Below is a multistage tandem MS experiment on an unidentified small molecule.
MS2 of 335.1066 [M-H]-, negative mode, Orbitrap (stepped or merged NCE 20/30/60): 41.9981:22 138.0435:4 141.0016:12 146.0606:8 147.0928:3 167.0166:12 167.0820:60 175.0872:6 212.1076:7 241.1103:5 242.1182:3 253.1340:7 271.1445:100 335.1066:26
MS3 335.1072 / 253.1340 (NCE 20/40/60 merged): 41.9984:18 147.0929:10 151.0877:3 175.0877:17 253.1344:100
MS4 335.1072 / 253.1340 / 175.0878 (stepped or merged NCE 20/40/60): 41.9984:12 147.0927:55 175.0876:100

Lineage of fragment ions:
C16H19N2O4S-, minus H2O3S gives C16H17N2O-, minus C6H6 gives C10H11N2O-
FORMULA: C16H20N2O4S
SMILES: CNC(=O)C1(NC(=O)C2Cc3ccccc3S2(=O)=O)CCCC1
